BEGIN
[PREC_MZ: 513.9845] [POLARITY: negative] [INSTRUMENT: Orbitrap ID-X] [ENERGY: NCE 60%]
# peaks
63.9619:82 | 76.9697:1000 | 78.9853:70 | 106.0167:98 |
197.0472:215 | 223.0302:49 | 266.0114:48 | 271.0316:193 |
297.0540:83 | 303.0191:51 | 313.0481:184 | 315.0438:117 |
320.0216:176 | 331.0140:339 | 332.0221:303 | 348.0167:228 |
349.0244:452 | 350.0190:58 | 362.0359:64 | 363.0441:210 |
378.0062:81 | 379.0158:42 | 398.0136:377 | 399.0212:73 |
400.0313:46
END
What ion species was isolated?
[M-H]-
Deduce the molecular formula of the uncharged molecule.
C20H13Cl2F2N3O5S
For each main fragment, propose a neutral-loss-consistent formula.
399.0212 C19H12ClN2O4S-, 76.9697 CHO2S-, 63.9619 O2S-
What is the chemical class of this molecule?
Organoheterocyclic compounds > Benzofurans > Dibenzofurans
SMILES:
CS(=O)(=O)Nc1ccc2oc3c(OC(F)F)ccc(C(=O)Nc4c(Cl)cncc4Cl)c3c2c1
Give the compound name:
Oglemilast
